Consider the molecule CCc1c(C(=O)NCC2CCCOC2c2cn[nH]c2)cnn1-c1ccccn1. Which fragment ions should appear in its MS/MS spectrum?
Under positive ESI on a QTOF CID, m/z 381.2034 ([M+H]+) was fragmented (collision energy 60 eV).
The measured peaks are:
DOMINANT [above 30% of base peak]: [78.034 [C5H4N+]; 145.077 [C9H9N2+]; 172.088 [C10H10N3+]; 200.082 [C11H10N3O+]]
INTERMEDIATE [5-30%]: [81.045 [C4H5N2+]; 94.066 [C6H8N+]; 121.076 [C7H9N2+]; 131.061 [C8H7N2+]; 133.076 [C8H9N2+]; 155.061 [C10H7N2+]; 173.080]
